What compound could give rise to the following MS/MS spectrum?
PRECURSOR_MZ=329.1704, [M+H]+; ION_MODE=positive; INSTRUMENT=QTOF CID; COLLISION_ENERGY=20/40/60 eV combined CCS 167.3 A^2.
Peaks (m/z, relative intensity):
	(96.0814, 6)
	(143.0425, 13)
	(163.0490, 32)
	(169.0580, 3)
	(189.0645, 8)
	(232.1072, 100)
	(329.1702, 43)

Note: [M+H]+ assumed; M = 329.1704 - 1.0073 = 328.1631 Da.
How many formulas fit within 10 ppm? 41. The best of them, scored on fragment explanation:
C9H25N6O5P +2.2 ppm, 100%
C14H19F3N6 +2.4 ppm, 100%
C11H28N4O3S2 +8.7 ppm, 96%
Tie-break: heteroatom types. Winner C14H19F3N6 (+2.4 ppm, RDBE 7); runner-up C9H25N6O5P needs more element kinds.
Can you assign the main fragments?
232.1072 C10H13F3N3+, loss of C4H7N3
189.0645 C8H8F3N2+, loss of C6H12N4
163.0490 C6H6F3N2+, loss of C8H14N4
143.0425 C6H5F2N2+, loss of C8H15FN4
96.0814 C6H10N+, loss of C8H10F3N5
Compound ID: 1-[(1-ethyl-1H-1,2,4-triazol-5-yl)methyl]-3-[5-(trifluoromethyl)-1H-imidazol-2-yl]piperidine; molecular formula C14H19F3N6; SMILES CCn1ncnc1CN1CCCC(c2ncc(C(F)(F)F)[nH]2)C1
